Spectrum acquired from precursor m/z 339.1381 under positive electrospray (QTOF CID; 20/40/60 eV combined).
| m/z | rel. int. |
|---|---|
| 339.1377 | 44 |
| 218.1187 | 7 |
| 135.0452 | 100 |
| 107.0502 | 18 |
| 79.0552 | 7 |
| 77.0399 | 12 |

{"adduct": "[M+H]+", "formula": "C16H22N2O4S", "diagnostic_ions": "77.0399 = phenyl", "smiles": "Cc1ccc(C(=O)N2CCCC(N3CCCS3(=O)=O)C2)cc1O"}
